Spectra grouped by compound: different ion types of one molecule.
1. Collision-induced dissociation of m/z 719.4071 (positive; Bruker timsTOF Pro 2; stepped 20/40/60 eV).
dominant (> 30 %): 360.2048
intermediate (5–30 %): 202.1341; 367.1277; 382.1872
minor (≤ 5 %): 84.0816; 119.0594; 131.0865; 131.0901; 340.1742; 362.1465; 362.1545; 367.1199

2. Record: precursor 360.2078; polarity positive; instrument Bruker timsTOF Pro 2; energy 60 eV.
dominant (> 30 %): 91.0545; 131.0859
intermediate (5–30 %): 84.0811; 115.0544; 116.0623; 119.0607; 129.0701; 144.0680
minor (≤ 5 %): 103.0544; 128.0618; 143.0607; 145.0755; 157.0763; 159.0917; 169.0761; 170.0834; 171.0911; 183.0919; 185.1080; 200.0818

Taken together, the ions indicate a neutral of 359.1999 from 719.4071 as [2M+H]+; 359.2005 from 360.2078 as [M+H]+.
{"formula": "C23H25N3O", "fragments": "from the [2M+H]+ precursor, 360.2048 C23H26N3O+; 202.1341 C12H16N3+; 131.0865 C10H11+", "smiles": "C1CN(C(=O)C2CCCc3ccccc32)CCC1c1c[nH]c2ncccc12"}
